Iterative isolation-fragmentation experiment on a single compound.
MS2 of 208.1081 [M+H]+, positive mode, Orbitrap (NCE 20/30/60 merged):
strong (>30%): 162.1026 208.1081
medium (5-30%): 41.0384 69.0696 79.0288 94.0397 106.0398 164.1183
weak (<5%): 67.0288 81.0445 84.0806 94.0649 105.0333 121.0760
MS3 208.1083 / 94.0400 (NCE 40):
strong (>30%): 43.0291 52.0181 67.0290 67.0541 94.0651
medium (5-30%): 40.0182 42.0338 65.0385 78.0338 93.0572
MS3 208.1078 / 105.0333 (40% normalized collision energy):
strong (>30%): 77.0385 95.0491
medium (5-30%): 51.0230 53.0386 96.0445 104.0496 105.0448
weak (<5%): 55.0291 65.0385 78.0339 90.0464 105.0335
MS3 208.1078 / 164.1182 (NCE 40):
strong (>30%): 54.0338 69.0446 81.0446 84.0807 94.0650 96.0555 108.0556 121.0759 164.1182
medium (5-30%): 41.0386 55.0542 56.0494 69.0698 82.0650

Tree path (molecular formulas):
C10H14N3O2+, minus C6H10O2 gives C4H4N3+
C10H14N3O2+, minus CO2 gives C9H14N3+
- Which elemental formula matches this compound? C10H13N3O2
- Which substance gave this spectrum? 2-(piperidin-1-yl)pyrimidine-4-carboxylic acid
- Annotation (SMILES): O=C(O)c1ccnc(N2CCCCC2)n1
